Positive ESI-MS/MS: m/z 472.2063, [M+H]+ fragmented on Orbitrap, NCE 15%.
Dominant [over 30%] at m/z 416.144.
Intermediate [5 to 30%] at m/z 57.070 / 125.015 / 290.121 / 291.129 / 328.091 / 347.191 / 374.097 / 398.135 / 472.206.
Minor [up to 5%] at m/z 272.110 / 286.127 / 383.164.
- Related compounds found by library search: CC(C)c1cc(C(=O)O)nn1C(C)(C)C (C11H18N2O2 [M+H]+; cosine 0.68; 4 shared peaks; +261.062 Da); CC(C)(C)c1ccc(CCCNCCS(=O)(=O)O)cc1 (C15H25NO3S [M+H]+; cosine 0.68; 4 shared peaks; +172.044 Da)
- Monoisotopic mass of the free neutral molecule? 471.1999
- Assigned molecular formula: C27H34ClNO2S
- Interpreted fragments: 416.144 C23H27ClNO2S+; 398.135 C23H25ClNOS+; 374.097 C20H21ClNO2S+; 347.191 C20H29NO2S+; 291.129 C16H21NO2S+; 290.121 C16H20NO2S+; 125.015 C7H6Cl+; 57.070 C4H9+
- Any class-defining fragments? 125.015 = chlorobenzyl, 57.070 = butyl cation
- Structure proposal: CC(C)c1ccc2c(c1)c(SC(C)(C)C)c(CC(C)(C)C(=O)O)n2Cc1ccc(Cl)cc1
